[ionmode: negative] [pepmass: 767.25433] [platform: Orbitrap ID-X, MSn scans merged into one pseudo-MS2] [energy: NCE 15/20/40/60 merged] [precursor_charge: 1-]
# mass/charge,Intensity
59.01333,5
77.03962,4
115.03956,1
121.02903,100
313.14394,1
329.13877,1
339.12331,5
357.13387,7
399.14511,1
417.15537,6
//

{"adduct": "[M+HCOO]-", "formula": "C38H42O14", "fragments": "121.02903 C7H5O2-, 77.03962 C6H5-, 59.01333 C2H3O2-", "diagnostic_ions": "59.01333 = acetate or sugar cross-ring ion", "class": "Organic acids and derivatives > Carboxylic acids and derivatives", "np_class": "Terpenoids > Diterpenoids", "groups": "ester, ketone, alcohol, benzene ring, epoxide", "smiles": "C=C1C(OC(=O)c2ccccc2)C(O)C(=O)C(C)(C)C2OC2C(C)C(=O)C2(OC(C)=O)C(C1OC(=O)c1ccccc1)C(OC(C)=O)C(C)(O)C2O", "name": "Kansuinine B", "main_family": "Euphorbiaceae"}
